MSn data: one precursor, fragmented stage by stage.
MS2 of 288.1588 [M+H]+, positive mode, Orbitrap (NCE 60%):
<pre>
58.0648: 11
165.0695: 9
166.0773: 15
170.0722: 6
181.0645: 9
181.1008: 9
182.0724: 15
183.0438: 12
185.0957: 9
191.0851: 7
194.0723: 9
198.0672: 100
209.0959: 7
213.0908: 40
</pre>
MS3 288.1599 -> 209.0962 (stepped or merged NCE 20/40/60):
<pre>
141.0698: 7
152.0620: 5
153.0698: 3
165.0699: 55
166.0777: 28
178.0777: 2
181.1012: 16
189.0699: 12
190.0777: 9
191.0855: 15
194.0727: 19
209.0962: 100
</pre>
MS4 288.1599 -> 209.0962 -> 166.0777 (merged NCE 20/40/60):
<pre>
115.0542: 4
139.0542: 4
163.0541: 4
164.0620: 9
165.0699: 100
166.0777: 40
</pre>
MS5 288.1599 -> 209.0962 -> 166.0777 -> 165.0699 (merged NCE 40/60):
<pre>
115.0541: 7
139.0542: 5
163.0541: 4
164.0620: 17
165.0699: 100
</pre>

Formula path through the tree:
C17H22NO3+ -(C2H9NO2)-> C15H13O+ -(C2H3O)-> C13H10+ -(H)-> C13H9+
{"formula": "C17H21NO3", "name": "Epigalantamine", "smiles": "COc1ccc2c3c1OC1CC(O)C=CC31CCN(C)C2", "main_family": "Amaryllidaceae"}
